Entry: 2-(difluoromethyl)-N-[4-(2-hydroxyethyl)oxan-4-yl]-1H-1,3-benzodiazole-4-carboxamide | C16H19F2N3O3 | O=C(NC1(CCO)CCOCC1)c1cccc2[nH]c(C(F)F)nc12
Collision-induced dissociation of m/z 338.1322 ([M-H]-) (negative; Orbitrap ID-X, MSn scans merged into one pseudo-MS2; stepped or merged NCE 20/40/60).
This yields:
41.0144 123
41.9984 217
115.0303 43
117.0459 999
127.0302 92
144.0328 21
145.0407 813
147.0363 204
170.0359 34
190.0421 414
192.0574 38
210.0482 783
338.1321 454
